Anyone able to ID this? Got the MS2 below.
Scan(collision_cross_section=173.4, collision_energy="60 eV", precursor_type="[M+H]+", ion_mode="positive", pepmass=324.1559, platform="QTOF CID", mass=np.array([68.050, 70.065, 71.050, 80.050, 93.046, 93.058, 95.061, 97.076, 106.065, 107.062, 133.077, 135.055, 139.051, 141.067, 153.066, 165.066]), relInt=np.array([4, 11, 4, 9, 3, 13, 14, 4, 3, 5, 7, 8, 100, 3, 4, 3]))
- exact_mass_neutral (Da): 323.1481
- m/z 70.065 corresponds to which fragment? C4H8N+
- Empirical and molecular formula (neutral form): C15H21N3O5
- Give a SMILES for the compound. Cn1nc(C2CCCN(C(=O)OC3CCOC3)C2)cc1C(=O)O
